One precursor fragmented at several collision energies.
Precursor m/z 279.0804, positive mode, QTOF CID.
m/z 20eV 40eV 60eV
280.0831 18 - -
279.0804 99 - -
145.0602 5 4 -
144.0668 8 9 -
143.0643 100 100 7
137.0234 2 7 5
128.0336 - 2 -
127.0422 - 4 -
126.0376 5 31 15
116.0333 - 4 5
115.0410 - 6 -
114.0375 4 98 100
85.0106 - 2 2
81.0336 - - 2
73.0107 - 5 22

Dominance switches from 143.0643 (C6H11N2S+) to 114.0375 (C5H8NS+) across the collision energy range.
Q: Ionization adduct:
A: [M+H]+
Q: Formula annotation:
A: C13H14N2O3S
Q: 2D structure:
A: Cc1nc(C)c(CNC(=O)c2c(O)cccc2O)s1
